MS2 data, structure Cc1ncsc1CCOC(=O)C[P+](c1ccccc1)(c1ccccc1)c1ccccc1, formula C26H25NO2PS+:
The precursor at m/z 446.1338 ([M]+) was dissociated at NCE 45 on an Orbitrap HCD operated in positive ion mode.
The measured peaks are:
Dominant (over 30%):
321.104 [C20H18O2P+]
Intermediate (5 to 30%):
126.037 [C6H8NS+], 262.091
Minor (up to 5%):
303.094 [C20H16OP+], 275.099 [C19H16P+], 277.115 [C19H18P+], 99.026
